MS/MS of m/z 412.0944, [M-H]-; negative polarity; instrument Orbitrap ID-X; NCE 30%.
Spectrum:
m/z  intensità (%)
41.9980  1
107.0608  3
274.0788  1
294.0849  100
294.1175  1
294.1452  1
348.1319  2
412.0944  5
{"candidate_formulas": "C23H21ClFNOS (+0.1 ppm), C18H18F3N3O3S (-1.0 ppm), C9H26ClFN7O2PS2 (+4.2 ppm); 107 CHNOPSFCl formulas within 5 ppm", "formula": "C18H18F3N3O3S", "precursor_ion": "C18H17F3N3O3S-", "groups": "amide, sulfone, benzene ring, pyrazole, trifluoromethyl", "smiles": "c1(C(=O)Nc2ccccc2C(F)(F)F)c2c(nn1C1CCS(=O)(=O)C1)CCC2"}
